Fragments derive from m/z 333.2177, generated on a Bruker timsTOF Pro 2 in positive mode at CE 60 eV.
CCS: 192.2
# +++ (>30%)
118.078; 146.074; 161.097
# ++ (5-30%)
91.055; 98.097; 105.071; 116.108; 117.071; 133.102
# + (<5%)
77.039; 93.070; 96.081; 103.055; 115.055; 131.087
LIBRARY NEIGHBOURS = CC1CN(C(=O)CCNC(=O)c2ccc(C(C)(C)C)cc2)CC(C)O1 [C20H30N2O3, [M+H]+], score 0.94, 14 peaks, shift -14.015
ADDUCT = [M+H]+
FORMULA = C19H28N2O3
FRAGMENTS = 161.097 C11H13O+, 146.074 C10H10O+, 118.078 C9H10+
SMILES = CC1C(O)CCCN1C(=O)CNC(=O)c1ccc(C(C)(C)C)cc1
